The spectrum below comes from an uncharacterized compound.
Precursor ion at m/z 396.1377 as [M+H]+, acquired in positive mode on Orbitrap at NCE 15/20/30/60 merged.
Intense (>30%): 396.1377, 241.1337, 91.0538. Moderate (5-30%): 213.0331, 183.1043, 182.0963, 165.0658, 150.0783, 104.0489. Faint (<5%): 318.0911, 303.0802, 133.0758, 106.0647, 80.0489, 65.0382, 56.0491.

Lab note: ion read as [M+H]+, so M = 396.1377 - 1.0073 = 395.1304 Da.
Neutral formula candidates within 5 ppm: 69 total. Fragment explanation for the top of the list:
C12H23FN7O3PS -0.1 ppm, 100%
C21H21N3O3S +0.2 ppm, 100%
C11H19F2N9O3S +1.2 ppm, 100%
C15H22N7O2PS +2.8 ppm, 99%
Parsimony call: C21H21N3O3S (+0.2 ppm, RDBE 13) beats C11H19F2N9O3S, which covers the fragments equally but needs more heteroatom kinds.
Product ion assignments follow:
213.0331 C8H9N2O3S+, loss of C13H13N
182.0963 C13H12N+, loss of C8H10N2O3S
150.0783 C8H10N2O+, loss of C13H12NO2S
104.0489 C7H6N+, loss of C14H16N2O3S
91.0538 C7H7+, loss of C14H15N3O3S; benzyl/tropylium
Give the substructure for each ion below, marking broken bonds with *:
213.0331 *S(=O)(=O)c1cc2n(c1)CCCNC2=O
182.0963 *N(Cc1ccccc1)c1ccccc1
150.0783 *c1cc2n(c1)CCCNC2=O
91.0538 *Cc1ccccc1
Taken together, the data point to N-BENZYL-1-OXO-N-PHENYL-1H,2H,3H,4H,5H-PYRROLO[1,2-A][1,4]DIAZEPINE-8-SULFONAMIDE (C21H21N3O3S; O=C1NCCCn2cc(S(=O)(=O)N(Cc3ccccc3)c3ccccc3)cc21).
